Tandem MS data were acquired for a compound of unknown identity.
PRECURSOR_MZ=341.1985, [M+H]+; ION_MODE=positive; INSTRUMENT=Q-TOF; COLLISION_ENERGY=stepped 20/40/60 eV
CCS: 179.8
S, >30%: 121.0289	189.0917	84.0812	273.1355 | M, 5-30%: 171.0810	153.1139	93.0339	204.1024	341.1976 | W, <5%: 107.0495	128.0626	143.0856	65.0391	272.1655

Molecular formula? C19H24N4O2. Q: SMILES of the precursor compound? O=C(c1ccccc1OC1CCCC1)N1CCCC(n2cncn2)C1.
